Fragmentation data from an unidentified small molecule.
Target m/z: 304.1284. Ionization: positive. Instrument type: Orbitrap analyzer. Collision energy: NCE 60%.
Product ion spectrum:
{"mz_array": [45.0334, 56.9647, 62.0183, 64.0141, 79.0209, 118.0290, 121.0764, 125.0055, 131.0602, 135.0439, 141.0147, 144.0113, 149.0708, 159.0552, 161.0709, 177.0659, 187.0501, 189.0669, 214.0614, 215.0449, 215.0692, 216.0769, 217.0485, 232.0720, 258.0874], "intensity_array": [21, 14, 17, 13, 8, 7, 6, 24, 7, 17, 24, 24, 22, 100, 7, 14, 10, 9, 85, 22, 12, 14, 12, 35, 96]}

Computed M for [M+H]+: 304.1284 - 1.0073 = 303.1211
14 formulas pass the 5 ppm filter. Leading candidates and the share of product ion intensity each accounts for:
C10H18ClN7O2 +0.2 ppm, 55%
C9H18N7O3P +0.8 ppm, 64%
C13H19F2N3OS -1.9 ppm, 48%
C15H17N3O4 -2.6 ppm, 78%
C7H19ClFN7O3 -3.5 ppm, 70%
C15H17N3O4 is favoured by the fragmentation data (-2.6 ppm; RDBE 9).
Annotated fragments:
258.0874 C13H12N3O3+, loss of ethanol (C2H6O)
232.0720 C11H10N3O3+, loss of C4H8O
215.0449 C11H7N2O3+, loss of C4H11NO
214.0614 C11H8N3O2+, loss of C4H10O2
45.0334 C2H5O+, loss of C13H13N3O3
Suggested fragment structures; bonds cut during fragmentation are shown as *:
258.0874 *CCn1cnc2c(oc3nc(OC)cc(C)c32)c1=O
232.0720 *n1cnc2c(oc3nc(OC)cc(C)c32)c1=O
214.0614 *Cn1cnc2c(oc3nc(*)cc(C)c32)c1=O
This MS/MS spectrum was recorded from CCOCCn1cnc2c(oc3nc(OC)cc(C)c32)c1=O, which has the formula C15H17N3O4.
